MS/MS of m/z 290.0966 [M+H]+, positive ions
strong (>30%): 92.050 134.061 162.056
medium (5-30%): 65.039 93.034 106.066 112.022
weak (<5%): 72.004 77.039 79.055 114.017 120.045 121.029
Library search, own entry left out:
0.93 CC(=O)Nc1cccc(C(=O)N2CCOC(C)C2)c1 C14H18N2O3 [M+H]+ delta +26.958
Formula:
C14H15N3O2S
Peak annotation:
162.056 C9H8NO2+, 134.061 C8H8NO+, 112.022 C5H6NS+, 106.066 C7H8N+, 92.050 C6H6N+
Translate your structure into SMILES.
CC(=O)Nc1cccc(C(=O)NCc2nc(C)cs2)c1
Identified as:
3-acetamido-N-[(4-methyl-1,3-thiazol-2-yl)methyl]benzamide
Instrument:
Bruker timsTOF Pro 2
CE:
40 eV
CCS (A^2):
171.1
